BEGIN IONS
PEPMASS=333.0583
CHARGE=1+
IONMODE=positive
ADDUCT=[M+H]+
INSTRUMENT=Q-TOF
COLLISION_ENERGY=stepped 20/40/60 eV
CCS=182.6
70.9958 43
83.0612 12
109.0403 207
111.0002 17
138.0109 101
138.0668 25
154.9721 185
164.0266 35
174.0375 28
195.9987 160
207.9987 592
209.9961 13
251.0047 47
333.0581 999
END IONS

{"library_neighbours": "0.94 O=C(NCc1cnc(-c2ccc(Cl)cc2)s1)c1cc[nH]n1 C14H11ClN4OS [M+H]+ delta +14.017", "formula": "C15H13ClN4OS", "precursor_ion": "C15H14ClN4OS+", "rdbe": "11", "smiles": "Cn1nccc1C(=O)NCc1cnc(-c2ccc(Cl)cc2)s1"}
